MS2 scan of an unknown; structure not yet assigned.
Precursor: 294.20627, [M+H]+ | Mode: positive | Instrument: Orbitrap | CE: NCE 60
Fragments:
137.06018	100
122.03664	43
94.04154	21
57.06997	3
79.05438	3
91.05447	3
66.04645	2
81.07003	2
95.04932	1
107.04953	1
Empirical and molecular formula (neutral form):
C17H27NO3
What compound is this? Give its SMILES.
C(C)CCCCCCC(=O)NCc1ccc(O)c(OC)c1
Substance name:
Nonivamide
